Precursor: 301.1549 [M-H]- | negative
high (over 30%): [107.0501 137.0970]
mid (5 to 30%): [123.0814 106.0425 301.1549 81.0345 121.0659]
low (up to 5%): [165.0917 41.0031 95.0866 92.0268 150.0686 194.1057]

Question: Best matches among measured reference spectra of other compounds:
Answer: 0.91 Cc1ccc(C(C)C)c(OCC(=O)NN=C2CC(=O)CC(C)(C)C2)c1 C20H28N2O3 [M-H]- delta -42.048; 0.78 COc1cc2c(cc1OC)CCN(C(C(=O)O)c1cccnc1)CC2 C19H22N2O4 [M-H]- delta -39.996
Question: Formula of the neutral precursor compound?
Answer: C17H22N2O3
Question: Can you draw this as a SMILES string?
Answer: Cc1ccccc1OCC(=O)NN=C1CC(=O)CC(C)(C)C1
Question: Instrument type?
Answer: Orbitrap ID-X, MSn scans merged into one pseudo-MS2
Question: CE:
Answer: stepped or merged NCE 20/30/40/60
